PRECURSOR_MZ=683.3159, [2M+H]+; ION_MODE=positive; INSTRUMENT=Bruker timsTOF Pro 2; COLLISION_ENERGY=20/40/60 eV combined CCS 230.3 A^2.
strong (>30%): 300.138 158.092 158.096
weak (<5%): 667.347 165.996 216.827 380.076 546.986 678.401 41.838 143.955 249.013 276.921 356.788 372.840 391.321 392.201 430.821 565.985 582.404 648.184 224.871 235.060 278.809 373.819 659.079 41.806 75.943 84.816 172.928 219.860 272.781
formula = C16H21F2N3O3
smiles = CCC(NC(=O)N1CCN(C)C(=O)C1)c1ccccc1OC(F)F
name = N-{1-[2-(difluoromethoxy)phenyl]propyl}-4-methyl-3-oxopiperazine-1-carboxamide
